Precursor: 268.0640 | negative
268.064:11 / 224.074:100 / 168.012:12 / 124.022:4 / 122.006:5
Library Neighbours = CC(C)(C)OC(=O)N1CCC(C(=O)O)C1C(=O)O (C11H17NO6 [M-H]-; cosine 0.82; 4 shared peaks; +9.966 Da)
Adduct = [M-H]-
Neutral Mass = 269.0722
Candidate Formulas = C13H8FN5O (0.0 ppm), C7H16ClN5O2S (-0.2 ppm), C9H13F2NO6 (+0.7 ppm), C12H15NO4S (-3.4 ppm), C12H12FNO5 (+4.9 ppm); 11 CHNOPSFCl formulas within 5 ppm
Formula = C12H15NO4S
Fragments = 224.074 C11H14NO2S-, 168.012 C7H6NO2S-, 124.022 C6H6NS-, 122.006 C6H4NS-
Neutral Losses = CO2 (carbon dioxide) to 224.074; C5H8O2 (a Boc group, as isobutene + CO2) to 168.012
Smiles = CC(C)(C)OC(=O)N1CCc2sc(C(=O)O)cc21
Instrument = Orbitrap ID-X
Collision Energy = NCE 15%
